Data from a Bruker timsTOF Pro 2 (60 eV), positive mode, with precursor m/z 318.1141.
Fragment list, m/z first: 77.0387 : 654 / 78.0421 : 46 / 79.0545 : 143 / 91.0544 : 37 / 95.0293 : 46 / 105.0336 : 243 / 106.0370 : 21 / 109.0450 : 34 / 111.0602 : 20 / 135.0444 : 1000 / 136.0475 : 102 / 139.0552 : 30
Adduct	[M+H]+
Formula	C17H16FNO4
Smiles	CC(Oc1ccccc1F)C(=O)NCc1ccc2c(c1)OCO2
